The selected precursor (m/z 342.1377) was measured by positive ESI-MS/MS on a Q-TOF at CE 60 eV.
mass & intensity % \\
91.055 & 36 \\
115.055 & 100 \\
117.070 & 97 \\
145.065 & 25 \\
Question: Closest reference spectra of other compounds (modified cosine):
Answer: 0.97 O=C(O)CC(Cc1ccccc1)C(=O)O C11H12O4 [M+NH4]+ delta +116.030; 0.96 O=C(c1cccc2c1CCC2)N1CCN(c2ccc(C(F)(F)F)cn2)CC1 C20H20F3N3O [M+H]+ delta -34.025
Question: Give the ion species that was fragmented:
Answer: [M+H]+
Question: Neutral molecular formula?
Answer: C19H20ClN3O
Question: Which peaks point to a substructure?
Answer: 91.055 = benzyl/tropylium
Question: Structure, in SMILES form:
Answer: O=C(c1cccc2c1CCC2)N1CCN(c2ncccc2Cl)CC1
